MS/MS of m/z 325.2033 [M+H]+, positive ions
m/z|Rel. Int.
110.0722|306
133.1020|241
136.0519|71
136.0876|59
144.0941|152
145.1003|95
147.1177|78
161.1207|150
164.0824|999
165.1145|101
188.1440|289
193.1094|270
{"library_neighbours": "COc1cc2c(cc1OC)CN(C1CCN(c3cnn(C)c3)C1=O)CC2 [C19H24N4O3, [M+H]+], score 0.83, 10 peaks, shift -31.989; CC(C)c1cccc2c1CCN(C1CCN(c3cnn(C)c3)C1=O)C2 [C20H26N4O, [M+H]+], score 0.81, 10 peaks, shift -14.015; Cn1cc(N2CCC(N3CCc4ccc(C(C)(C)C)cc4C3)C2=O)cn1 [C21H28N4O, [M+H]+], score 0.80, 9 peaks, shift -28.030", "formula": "C19H24N4O", "fragments": "188.1440 C13H18N+, 164.0824 C8H10N3O+, 110.0722 C5H8N3+", "smiles": "Cc1cc(C)c2c(c1)CCN(C1CCN(c3cnn(C)c3)C1=O)C2", "instrument": "Bruker timsTOF Pro 2", "collision_energy": "40 eV", "ccs": "184.3"}
